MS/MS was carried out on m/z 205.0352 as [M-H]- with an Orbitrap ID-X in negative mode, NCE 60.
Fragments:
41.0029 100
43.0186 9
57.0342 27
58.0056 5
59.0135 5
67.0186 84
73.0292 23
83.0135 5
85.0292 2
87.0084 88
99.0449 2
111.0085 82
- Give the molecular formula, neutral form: C7H10O7
- Which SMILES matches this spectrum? COC(=O)CC(O)(CC(=O)O)C(=O)O
- Biological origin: Opuntia ficus-indica
